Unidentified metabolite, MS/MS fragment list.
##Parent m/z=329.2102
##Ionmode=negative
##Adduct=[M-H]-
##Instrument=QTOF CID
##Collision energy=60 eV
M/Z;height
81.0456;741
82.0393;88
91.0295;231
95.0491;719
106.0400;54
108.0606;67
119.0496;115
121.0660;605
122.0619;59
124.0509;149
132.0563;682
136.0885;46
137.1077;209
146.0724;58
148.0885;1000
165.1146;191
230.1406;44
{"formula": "C17H26N6O", "smiles": "Cc1nc(C2CCCCN2C(=O)c2cn(C(C)(C)C)nc2C)n[nH]1"}
